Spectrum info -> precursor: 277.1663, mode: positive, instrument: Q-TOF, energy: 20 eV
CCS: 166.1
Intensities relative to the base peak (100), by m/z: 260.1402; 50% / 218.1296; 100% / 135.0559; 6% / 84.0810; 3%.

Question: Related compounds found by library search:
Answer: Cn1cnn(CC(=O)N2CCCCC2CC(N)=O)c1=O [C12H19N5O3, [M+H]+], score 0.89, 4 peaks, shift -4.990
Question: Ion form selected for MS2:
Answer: [M+H]+
Question: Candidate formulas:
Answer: C14H20N4O2 (+1.4 ppm), C11H21FN4O3 (-2.7 ppm), C14H28OS2 (+3.1 ppm), C9H21ClN8 (+4.5 ppm), C12H25N2O3P (-4.5 ppm); 8 CHNOPSFCl formulas within 10 ppm
Question: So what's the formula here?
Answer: C14H20N4O2
Question: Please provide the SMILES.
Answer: NC(=O)CC1CCCCN1C(=O)c1cc(C2CC2)[nH]n1
Question: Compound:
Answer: 2-[1-(5-cyclopropyl-1H-pyrazole-3-carbonyl)piperidin-2-yl]acetamide
